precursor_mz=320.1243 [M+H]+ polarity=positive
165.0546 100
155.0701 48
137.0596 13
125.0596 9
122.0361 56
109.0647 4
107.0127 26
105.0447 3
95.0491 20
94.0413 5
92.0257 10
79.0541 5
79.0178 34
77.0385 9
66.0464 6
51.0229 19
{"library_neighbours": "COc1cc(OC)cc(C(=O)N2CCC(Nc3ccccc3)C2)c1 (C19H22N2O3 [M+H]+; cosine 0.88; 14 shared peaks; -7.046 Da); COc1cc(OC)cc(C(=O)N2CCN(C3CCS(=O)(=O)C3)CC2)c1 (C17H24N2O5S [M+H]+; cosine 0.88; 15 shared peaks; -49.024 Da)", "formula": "C15H17N3O5", "diagnostic_ions": "77.0385 = phenyl", "smiles": "COc1cc(OC)cc(C(=O)N2CCC3(C2)NC(=O)NC3=O)c1", "instrument": "Orbitrap ID-X, MSn scans merged into one pseudo-MS2", "collision_energy": "merged NCE 20/30/40/60"}
